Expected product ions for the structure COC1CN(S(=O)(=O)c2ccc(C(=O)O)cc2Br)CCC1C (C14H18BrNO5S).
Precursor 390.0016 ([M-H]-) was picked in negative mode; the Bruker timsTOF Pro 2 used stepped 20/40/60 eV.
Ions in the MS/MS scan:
64.969(4) <HO2S->
78.918(34) <Br->
154.949(24) <C6H4Br->
218.912(100) <C6H4BrO2S->
313.983(9) <C12H13BrNO2S->
390.000(15) <C14H17BrNO5S->
CCS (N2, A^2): 192.1
